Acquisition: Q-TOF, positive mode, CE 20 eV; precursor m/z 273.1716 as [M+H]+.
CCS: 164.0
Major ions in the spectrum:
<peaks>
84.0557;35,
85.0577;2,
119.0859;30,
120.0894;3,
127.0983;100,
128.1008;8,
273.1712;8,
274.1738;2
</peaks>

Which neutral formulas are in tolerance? C7H22ClFN8 (+1.2 ppm), C15H20N4O (+2.2 ppm), C13H25N2O2P (-3.8 ppm), C14H24O5 (+7.2 ppm); 10 CHNOPSFCl formulas within 10 ppm
Write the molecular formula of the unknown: C15H20N4O
Proposed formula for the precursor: C15H21N4O+
Assign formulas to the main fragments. 127.0983 C5H11N4+, 119.0859 C9H11+, 84.0557 C3H6N3+
Which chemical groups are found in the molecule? amide, benzene ring
Structure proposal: Cc1ccc(C)c(CC(=O)N(C)Cc2ncnn2C)c1
